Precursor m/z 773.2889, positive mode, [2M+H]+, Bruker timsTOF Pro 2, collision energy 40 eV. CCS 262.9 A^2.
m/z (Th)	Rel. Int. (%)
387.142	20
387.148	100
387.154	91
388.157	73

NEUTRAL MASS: 386.1413
FORMULA: C19H22N4O3S
PRECURSOR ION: C38H45N8O6S2+
